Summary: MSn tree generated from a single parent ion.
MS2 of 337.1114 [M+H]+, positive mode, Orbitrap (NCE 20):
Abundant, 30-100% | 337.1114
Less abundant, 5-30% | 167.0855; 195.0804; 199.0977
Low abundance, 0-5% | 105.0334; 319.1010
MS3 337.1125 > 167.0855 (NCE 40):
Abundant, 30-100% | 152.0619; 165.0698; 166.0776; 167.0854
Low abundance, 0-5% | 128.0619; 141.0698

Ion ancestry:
C18H17N4OS+ -(C5H6N4OS)-> C13H11+
Formula	C18H16N4OS
Smiles	Nc1cc(N)nc(SC(C(=O)c2ccccc2)c2ccccc2)n1
